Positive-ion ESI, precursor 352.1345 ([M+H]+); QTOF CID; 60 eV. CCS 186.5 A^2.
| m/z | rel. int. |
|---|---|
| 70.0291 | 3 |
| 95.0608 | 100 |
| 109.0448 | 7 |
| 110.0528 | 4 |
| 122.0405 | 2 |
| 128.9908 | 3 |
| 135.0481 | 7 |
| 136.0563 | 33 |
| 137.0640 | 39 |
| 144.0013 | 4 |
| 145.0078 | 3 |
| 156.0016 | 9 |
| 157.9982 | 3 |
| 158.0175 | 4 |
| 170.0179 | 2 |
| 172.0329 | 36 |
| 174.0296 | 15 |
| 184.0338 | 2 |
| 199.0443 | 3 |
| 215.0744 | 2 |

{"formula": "C16H19ClFN5O", "name": "4-(2-chloro-4-fluorophenyl)-N-[(3-methyl-1H-pyrazol-5-yl)methyl]piperazine-1-carboxamide", "smiles": "Cc1cc(CNC(=O)N2CCN(c3ccc(F)cc3Cl)CC2)n[nH]1"}
